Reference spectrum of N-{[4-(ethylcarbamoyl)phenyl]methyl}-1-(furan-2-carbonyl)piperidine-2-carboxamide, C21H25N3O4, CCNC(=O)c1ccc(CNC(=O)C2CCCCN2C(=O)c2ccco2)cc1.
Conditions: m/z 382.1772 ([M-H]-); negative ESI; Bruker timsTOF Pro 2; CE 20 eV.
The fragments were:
30-100%	153.067 / 221.093 / 382.178
5-30%	314.151
